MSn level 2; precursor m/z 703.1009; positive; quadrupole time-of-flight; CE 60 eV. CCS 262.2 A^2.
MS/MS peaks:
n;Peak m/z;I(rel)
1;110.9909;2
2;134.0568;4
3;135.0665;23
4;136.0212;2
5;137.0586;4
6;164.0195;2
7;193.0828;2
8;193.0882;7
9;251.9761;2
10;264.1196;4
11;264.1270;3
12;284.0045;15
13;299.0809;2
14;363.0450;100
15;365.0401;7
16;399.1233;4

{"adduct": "[2M+Na]+", "formula": "C14H16N2O4S2", "groups": "amide; sulfone; thiophene", "smiles": "CC(C(=O)NC1CC1)S(=O)(=O)Cc1cc(-c2cccs2)on1", "name": "N-cyclopropyl-2-{[5-(thiophen-2-yl)-1,2-oxazol-3-yl]methanesulfonyl}propanamide"}
